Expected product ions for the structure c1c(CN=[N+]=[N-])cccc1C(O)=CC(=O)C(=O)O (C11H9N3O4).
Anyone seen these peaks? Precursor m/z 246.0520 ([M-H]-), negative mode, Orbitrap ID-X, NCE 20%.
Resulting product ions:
ProductMz:
174.0672,42.0094,41.0029,119.0501
Relative:
1.00,0.09,0.04,0.03
